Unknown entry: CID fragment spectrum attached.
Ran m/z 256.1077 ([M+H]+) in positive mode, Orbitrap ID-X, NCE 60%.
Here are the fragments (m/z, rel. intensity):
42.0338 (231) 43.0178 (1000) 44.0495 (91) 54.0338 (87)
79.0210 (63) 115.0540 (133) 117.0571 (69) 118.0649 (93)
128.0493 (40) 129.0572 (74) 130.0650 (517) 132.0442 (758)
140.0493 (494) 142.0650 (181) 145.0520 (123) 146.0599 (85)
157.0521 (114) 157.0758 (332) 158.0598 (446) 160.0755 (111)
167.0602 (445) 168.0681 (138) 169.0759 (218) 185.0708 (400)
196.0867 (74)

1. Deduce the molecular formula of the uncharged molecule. C14H13N3O2
2. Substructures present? amide, lactam, nitrile, benzene ring, pyrrolidine
3. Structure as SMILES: CC(=O)N1CC(C#N)C2(C1)C(=O)Nc1ccccc12
